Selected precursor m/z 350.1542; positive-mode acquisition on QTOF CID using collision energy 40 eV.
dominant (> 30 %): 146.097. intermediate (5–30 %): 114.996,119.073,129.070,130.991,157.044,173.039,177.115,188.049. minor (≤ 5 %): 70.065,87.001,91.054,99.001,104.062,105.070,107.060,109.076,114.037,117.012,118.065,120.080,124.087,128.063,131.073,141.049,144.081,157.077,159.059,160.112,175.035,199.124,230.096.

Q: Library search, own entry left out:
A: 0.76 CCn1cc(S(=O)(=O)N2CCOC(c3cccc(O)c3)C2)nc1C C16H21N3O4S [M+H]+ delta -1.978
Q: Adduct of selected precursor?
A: [M+H]+
Q: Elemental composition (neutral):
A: C17H23N3O3S
Q: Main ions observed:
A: 177.115 C11H15NO+, 157.044 C6H9N2OS+, 146.097 C10H12N+, 130.991 C3H3N2O2S+, 129.070 C10H9+, 119.073 C8H9N+, 114.996 C3H3N2OS+, 109.076 C6H9N2+
Q: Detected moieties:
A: sulfonamide; benzene ring; morpholine; imidazole
Q: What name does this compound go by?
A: 5-methyl-2-phenyl-4-{[1-(propan-2-yl)-1H-imidazol-4-yl]sulfonyl}morpholine
Q: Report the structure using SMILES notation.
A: O=S(=O)(c1cn(C(C)C)cn1)N1CC(c2ccccc2)OCC1C
